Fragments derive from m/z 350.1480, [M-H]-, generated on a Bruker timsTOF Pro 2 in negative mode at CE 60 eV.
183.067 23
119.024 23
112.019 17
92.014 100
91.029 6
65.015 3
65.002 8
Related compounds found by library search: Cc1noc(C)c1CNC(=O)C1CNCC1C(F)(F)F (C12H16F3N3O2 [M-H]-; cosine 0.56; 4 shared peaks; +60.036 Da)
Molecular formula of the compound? C18H20F3N3O
Looking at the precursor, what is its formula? C18H19F3N3O-
Major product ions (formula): 183.067 C12H9NO-; 65.002 C4HO-
Loss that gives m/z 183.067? C6H10F3N2
Molecular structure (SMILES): O=C(NCc1ccc[nH]1)C1CN(Cc2ccccc2)CC1C(F)(F)F
Which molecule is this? (3S,4S)-1-benzyl-N-[(1H-pyrrol-2-yl)methyl]-4-(trifluoromethyl)pyrrolidine-3-carboxamide
